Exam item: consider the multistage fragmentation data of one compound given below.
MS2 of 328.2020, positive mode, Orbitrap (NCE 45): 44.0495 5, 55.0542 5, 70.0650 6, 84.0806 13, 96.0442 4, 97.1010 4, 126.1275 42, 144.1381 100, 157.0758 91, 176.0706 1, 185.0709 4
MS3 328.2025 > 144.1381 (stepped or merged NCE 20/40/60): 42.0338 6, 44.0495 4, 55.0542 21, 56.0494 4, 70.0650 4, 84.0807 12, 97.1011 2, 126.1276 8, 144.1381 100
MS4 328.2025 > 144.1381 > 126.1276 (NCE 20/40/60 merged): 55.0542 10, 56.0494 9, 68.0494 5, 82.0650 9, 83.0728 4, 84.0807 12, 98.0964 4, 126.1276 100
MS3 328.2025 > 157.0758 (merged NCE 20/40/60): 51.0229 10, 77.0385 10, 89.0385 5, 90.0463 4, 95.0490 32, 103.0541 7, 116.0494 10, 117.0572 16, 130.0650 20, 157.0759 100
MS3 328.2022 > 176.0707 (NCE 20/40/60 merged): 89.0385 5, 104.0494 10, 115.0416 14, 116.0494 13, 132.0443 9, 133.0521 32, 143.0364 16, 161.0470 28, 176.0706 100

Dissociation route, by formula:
C19H26N3O2+ -(C11H8N2O)-> C8H18NO+ -(H2O)-> C8H16N+
C19H26N3O2+ -(C9H17NO2)-> C10H9N2+
{"adduct": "[M+H]+", "formula": "C19H25N3O2", "smiles": "CCC1(CO)CCN(C(=O)Cc2ccn(-c3ccccc3)n2)CC1"}
